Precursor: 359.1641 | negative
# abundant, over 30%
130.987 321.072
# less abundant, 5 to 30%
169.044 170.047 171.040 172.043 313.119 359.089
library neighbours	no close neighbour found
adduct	[M+Cl]-
candidate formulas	C19H32S2 (+0.5 ppm), C19H24N4O (-1.0 ppm), C14H24F4N4 (+3.1 ppm), C12H21FN10 (+3.8 ppm), C16H30F2O2S (+3.8 ppm); 12 CHNOPSFCl formulas within 5 ppm
formula	C19H24N4O
smiles	n1ccccc1N1CCC(NC(=O)NCCCc2ccccc2)C1
instrument	Orbitrap ID-X, MSn scans merged into one pseudo-MS2
collision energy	merged NCE 15/20/40/60
